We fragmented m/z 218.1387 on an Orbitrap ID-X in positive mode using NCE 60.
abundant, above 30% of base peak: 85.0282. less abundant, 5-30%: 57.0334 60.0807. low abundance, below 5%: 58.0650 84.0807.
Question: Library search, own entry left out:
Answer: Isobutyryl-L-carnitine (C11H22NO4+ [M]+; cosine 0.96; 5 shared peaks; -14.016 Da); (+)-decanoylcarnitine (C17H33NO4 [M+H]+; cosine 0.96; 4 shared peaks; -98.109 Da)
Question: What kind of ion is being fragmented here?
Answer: [M]+
Question: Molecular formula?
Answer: C10H20NO4+
Question: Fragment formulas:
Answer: 85.0282 C4H5O2+; 60.0807 C3H10N+; 57.0334 C3H5O+
Question: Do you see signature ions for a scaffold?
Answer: 85.0282 = acylcarnitine marker; 60.0807 = protonated trimethylamine
Question: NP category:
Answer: Fatty acids; Fatty esters
Question: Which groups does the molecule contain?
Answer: carboxylic acid, ester, quaternary ammonium
Question: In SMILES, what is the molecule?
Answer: C(C)C(=O)OC(CC(=O)O)C[N+](C)(C)C
Question: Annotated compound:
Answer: Propionyl-L-Carnitine
Question: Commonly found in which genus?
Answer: Homo
